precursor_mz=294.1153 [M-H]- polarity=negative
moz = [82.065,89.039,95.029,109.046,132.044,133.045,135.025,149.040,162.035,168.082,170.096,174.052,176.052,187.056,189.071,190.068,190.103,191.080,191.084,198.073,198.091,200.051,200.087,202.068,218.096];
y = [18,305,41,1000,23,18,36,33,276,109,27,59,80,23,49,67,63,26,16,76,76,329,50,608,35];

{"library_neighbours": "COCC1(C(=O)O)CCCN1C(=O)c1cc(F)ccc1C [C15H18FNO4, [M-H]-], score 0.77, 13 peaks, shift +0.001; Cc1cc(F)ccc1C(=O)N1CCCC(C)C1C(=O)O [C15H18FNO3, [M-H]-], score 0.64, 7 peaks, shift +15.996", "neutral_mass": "295.1220", "candidate_formulas": "C15H18FNO4 (+2.0 ppm), C12H23Cl2N3O (+2.6 ppm), C15H21NO3S (-5.6 ppm); 26 CHNOPSFCl formulas within 10 ppm", "formula": "C15H18FNO4", "smiles": "COCC1(C(=O)O)CCCN1C(=O)c1cccc(F)c1C", "instrument": "Bruker timsTOF Pro 2", "collision_energy": "40 eV", "ccs": "163.7"}
